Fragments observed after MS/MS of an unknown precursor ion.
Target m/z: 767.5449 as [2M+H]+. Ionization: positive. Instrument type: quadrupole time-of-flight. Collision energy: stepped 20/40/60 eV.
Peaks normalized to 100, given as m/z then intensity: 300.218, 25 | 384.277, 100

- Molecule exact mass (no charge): 383.2685
- Deduce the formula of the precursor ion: C44H67N10O2+
- Fragment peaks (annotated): 384.277 C22H34N5O+; 300.218 C17H26N5+
- What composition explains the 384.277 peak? C22H34N5O+
- Chemical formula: C22H33N5O
- Calc. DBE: 9
- What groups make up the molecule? amide, nitrile, piperidine, pyrimidine
- Suggested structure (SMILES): CCC(C)C(=O)N1CCC(C2CCCN(c3nc(C)cc(C#N)n3)CC2)CC1
